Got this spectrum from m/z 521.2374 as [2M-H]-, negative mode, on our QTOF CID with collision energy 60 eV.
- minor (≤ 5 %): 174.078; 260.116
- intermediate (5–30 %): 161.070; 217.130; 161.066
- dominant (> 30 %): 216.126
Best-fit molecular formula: C12H15N5O2. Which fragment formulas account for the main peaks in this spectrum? 260.116 C12H14N5O2-; 216.126 C11H14N5-. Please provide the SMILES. Cc1nc2ccc(N3CCCC(C(=O)O)C3)nn2n1.
